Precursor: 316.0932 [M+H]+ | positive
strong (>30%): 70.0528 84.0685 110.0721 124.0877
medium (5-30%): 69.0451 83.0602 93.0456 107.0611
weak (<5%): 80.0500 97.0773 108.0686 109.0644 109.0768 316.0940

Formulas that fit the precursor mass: C9H19Cl2N5O3 (-1.8 ppm), C13H15F2N3O2S (+2.0 ppm), C18H12F3NO (-3.7 ppm), C10H14ClN7O3 (+4.0 ppm), C10H22ClN3O2S2 (+5.5 ppm); 52 CHNOPSFCl formulas within 10 ppm
Empirical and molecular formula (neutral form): C13H15F2N3O2S
Detected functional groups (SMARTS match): sulfonamide; benzene ring; pyrazole; aryl fluoride
Structure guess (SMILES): CCc1nn(C)cc1NS(=O)(=O)c1cc(C)c(F)cc1F
Which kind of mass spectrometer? Bruker timsTOF Pro 2
Energy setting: 40 eV
CCS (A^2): 171.0
